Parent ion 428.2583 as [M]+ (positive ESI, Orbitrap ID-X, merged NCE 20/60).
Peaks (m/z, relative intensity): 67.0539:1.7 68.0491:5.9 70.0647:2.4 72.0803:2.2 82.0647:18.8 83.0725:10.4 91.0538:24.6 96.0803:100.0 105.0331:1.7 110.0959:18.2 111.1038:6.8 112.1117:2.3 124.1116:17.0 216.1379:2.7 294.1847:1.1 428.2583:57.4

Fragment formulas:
124.1116 C8H14N+, 111.1038 C7H13N+, 110.0959 C7H12N+, 91.0538 C7H7+
Anyone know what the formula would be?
C29H34NO2+
Identify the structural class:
Diphenylmethanes
What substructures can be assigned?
alcohol; quaternary ammonium; benzene ring; piperidine
Name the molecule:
Umeclidinium
Compound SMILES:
OC(c1ccccc1)(c1ccccc1)C12CC[N+](CCOCc3ccccc3)(CC1)CC2
